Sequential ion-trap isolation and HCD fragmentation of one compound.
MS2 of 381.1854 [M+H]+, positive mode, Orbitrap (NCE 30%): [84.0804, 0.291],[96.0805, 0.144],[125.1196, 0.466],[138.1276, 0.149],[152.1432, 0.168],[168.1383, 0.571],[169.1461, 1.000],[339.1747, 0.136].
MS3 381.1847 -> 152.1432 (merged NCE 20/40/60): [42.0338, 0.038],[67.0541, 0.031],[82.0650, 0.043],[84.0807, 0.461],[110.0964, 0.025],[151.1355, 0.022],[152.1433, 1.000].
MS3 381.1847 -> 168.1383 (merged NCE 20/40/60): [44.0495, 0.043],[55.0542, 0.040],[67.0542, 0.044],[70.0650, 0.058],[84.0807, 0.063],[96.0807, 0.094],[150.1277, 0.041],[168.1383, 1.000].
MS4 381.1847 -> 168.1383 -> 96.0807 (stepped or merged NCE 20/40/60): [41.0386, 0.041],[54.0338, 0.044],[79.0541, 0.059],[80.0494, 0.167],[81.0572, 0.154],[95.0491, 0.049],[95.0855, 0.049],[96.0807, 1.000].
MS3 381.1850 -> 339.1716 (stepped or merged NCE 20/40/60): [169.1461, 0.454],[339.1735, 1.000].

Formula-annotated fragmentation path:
C19H29N2O4S+ -(C9H11NO4S)-> C10H18N+
C19H29N2O4S+ -(C9H11NO3S)-> C10H18NO+ -(C4H8O)-> C6H10N+
C19H29N2O4S+ -(C2H2O)-> C17H27N2O3S+
Based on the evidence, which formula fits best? C19H28N2O4S
Putative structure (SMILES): CC(=O)Nc1cc(S(=O)(=O)N2CCCC(CC3CCOC3)C2)ccc1C
